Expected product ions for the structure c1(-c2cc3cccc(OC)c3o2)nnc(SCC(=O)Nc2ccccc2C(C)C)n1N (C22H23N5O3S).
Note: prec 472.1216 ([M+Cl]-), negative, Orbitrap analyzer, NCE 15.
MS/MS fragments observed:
301.0394|82 "C13H9N4O3S-"
347.1508|30
362.1616|63
436.1450|1000 "C22H22N5O3S-"
472.1228|66
